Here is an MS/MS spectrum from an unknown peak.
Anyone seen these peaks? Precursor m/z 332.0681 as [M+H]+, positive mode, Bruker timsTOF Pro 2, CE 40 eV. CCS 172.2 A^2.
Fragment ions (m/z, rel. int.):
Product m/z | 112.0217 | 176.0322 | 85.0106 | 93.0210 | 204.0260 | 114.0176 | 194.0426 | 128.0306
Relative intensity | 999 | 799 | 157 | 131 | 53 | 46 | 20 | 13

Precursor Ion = C13H13F3N3O2S+
Fragments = 176.0322 C7H5F3NO+, 112.0217 C5H6NS+, 93.0210 C5H3NO+
Formula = C13H12F3N3O2S
Groups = amide, pyridine, thiazole, trifluoromethyl
Smiles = O=C(NCCc1cscn1)c1cccc(OCC(F)(F)F)n1
